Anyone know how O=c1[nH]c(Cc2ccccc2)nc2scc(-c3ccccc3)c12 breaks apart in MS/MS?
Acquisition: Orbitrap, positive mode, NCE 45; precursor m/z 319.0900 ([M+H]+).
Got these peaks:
strong (>30%): 91.0541 [C7H7+] 202.0320 214.0321 241.0430 [C13H9N2OS+] 319.0899 [C19H15N2OS+]
medium (5-30%): 130.0650 174.0372 175.0212 302.0635 [C19H12NOS+]
weak (<5%): 131.0602 147.0261 169.0523 180.9840
